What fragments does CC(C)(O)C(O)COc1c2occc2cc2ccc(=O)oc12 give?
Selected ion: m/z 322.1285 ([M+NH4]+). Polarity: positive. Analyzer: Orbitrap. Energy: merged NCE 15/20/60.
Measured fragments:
287.0918	100	C16H15O5+
203.0341	92	C11H7O4+
269.0811	62	C16H13O4+
147.0442	28
173.0237	27	C10H5O3+
67.0542	26	C5H7+
145.0286	10
85.0648	10	C5H9O+
175.0394	10	C10H7O3+
241.0862	10	C15H13O3+
157.0286	8	C10H5O2+
131.0493	8
65.0386	6	C5H5+
201.0186	6	C11H5O4+
129.0335	4
159.0442	3	C10H7O2+
